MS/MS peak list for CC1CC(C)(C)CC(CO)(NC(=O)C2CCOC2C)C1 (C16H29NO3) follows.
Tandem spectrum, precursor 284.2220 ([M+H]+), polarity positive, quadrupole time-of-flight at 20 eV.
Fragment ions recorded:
113.0601 [54.0%](C6H9O2+)  130.0866 [100.0%](C6H12NO2+)
137.1329 [26.1%](C10H17+)  154.1598 [3.1%](C10H20N+)
172.1700 [6.0%](C10H22NO+)  284.2228 [72.1%](C16H30NO3+)
CCS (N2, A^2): 163.8
